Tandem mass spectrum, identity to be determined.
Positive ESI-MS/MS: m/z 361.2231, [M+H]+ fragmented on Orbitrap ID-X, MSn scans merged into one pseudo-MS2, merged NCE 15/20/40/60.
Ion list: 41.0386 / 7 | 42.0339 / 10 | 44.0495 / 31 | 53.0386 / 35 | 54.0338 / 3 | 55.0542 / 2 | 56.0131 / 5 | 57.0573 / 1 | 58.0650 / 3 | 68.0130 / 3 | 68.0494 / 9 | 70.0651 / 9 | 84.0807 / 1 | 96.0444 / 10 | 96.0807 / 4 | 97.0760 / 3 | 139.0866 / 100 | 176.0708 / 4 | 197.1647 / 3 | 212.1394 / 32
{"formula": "C19H28N4O3", "smiles": "COc1cccc2c1CN(C(=O)NC1CCN(CC(=O)N(C)C)CC1)C2"}
